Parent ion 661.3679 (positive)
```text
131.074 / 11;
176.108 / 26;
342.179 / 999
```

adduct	[2M+Na]+
formula	C17H25N3O3
smiles	C1COCCN1c1ccccc1CN(C)C(=O)C1CC(O)CN1
instrument	Bruker timsTOF Pro 2
collision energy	60 eV
ccs	257.5
